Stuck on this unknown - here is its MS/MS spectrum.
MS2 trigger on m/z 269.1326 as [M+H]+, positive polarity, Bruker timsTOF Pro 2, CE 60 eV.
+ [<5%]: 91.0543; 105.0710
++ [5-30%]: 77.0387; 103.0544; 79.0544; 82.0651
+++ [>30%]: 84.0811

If [M+H]+ is correct, the neutral compound is 269.1326 - 1.0073 = 268.1253 Da.
Mass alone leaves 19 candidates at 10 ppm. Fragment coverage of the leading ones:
C11H14F2N6 +1.9 ppm, 100%
C8H15F3N6O -2.3 ppm, 83%
C13H20N2O2S +2.9 ppm, 100%
Both C13H20N2O2S and C11H14F2N6 account for the product ions equally. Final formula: C13H20N2O2S (+2.9 ppm, RDBE 5).
Sub-formulas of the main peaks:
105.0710 C8H9+, loss of C5H12N2O2S
103.0544 C8H7+, loss of C5H14N2O2S
91.0543 C7H7+, loss of C6H14N2O2S; benzyl/tropylium
84.0811 C5H10N+, loss of C8H11NO2S; tetrahydropyridinium (piperidine type)
82.0651 C5H8N+, loss of C8H13NO2S
79.0544 C6H7+, loss of C7H14N2O2S
77.0387 C6H5+, loss of C7H16N2O2S; phenyl
The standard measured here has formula C13H20N2O2S and structure O=S(=O)(NC1CCCNC1)c1ccccc1CC.
